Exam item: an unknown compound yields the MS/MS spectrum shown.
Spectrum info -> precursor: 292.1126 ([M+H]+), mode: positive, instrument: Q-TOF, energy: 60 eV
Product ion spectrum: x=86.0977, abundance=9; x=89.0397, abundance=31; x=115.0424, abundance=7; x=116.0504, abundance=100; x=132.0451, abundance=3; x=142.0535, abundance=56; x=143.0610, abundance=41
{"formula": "C14H17N3O2S", "rdbe": "8", "smiles": "c1ccc2ncc(NS(=O)(=O)N3CCCCC3)cc2c1"}
